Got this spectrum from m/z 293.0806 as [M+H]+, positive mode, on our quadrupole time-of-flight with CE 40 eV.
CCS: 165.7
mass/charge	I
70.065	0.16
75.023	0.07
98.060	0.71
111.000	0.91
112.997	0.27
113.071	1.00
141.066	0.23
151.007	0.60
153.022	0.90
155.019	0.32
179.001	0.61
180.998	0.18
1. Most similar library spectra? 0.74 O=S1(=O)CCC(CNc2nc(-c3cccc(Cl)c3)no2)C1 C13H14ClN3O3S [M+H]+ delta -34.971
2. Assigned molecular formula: C13H13ClN4O2
3. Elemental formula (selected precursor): C13H14ClN4O2+
4. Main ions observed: 179.001 C8H4ClN2O+, 153.022 C7H6ClN2+, 151.007 C7H4ClN2+, 113.071 C5H9N2O+, 111.000 C6H4Cl+, 98.060 C5H8NO+, 75.023 C6H3+, 70.065 C4H8N+
5. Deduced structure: c1(-c2ccc(Cl)cc2)noc(NC2CCN(C)C2=O)n1
6. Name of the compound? 3-{[3-(4-chlorophenyl)-1,2,4-oxadiazol-5-yl]amino}-1-methylpyrrolidin-2-one
